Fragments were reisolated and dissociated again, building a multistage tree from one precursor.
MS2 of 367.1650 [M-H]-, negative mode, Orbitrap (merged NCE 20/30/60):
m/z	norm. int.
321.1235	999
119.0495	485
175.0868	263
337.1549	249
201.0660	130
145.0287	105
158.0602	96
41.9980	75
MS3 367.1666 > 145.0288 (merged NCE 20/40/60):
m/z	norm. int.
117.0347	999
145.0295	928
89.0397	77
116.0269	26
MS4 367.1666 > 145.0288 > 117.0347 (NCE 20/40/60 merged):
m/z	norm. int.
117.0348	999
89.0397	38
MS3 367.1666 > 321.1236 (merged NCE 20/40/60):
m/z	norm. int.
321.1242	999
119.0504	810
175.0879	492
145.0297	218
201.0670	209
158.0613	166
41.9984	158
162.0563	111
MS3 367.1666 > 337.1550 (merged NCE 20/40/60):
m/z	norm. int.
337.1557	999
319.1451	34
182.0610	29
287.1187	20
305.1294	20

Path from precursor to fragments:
C21H23N2O4- -(C2H6O)-> C19H17N2O3-
C21H23N2O4- -(CH2O)-> C20H21N2O3-
Question: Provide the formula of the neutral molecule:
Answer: C21H24N2O4
Question: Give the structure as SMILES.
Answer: CC=C1CN2C3Cc4c([nH]c5ccccc45)C2(O)CC1C3(CO)C(=O)OC
Question: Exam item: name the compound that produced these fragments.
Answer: 19Z-16-epi-Voacarpine
Question: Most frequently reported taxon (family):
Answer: Gelsemiaceae
